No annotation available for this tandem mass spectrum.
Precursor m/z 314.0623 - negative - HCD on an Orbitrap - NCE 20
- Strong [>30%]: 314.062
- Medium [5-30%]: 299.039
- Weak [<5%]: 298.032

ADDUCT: [M-H]-
NEUTRAL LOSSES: CH3 (a methyl radical) to 299.039
FORMULA: C17H11F2NO3
SMILES: COc1ccc(C(=O)c2c[nH]c3cc(F)c(F)cc3c2=O)cc1
